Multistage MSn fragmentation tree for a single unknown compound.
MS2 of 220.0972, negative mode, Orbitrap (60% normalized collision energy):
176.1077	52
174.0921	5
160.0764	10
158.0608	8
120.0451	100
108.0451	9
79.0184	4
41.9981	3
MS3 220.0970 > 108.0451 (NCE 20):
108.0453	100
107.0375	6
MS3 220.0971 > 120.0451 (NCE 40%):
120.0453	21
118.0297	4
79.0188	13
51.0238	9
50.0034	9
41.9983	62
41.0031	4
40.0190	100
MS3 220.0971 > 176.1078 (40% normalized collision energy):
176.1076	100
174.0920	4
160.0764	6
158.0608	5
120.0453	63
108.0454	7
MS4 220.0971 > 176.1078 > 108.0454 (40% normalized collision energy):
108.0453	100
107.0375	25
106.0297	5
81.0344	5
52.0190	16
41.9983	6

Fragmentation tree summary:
C12H14NO3- -(C6H8O2)-> C6H6NO-
C12H14NO3- -(C5H8O2)-> C7H6NO-
C12H14NO3- -(CO2)-> C11H14NO- -(C5H8)-> C6H6NO-
Question: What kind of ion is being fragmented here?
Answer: [M-H]-
Question: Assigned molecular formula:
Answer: C12H15NO3
Question: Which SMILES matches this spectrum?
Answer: CC1(C)CCc2[nH]c(=O)c(C(=O)O)cc2C1
